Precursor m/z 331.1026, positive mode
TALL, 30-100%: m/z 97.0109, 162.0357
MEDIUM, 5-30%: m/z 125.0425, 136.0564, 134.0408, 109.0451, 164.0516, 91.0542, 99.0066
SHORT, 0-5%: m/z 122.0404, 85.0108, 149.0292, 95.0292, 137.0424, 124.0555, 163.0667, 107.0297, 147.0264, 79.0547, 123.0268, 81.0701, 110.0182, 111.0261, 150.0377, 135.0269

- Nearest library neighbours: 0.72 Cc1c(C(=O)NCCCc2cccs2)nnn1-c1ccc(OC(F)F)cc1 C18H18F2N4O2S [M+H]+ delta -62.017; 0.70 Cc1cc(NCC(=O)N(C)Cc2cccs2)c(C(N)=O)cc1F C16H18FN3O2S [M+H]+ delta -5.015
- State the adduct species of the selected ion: [M+H]+
- Calc. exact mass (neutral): 330.0951
- Deduce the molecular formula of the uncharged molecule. C16H15FN4OS
- Deduce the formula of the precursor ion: C16H16FN4OS+
- Class-specific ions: 109.0451 = fluorobenzyl
- Putative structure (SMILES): CC(CNC(=O)c1cn(-c2ccc(F)cc2)nn1)c1ccsc1
- MS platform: Bruker timsTOF Pro 2
- Energy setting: 40 eV
- CCS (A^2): 177.4
